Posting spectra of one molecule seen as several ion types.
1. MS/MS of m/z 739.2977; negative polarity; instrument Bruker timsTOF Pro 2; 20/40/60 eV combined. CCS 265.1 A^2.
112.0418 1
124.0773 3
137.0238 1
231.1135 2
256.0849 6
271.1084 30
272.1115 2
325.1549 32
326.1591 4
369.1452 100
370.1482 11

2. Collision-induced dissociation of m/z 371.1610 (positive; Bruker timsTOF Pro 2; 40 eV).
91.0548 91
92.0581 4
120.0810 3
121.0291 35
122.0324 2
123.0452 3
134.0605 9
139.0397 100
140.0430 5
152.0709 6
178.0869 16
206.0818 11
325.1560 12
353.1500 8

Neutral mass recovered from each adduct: 370.1525 from 739.2977 as [2M-H]-; 370.1537 from 371.1610 as [M+H]+.
Question: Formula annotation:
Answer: C20H22N2O5
Question: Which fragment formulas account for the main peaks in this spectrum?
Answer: from the [2M-H]- precursor, 369.1452 C20H21N2O5-, 325.1549 C19H21N2O3-, 124.0773 C7H10NO-
Question: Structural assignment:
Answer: C(=O)(O)c1cc(CN(C)C(=O)C2CC(=O)N(Cc3ccccc3)C2)oc1C
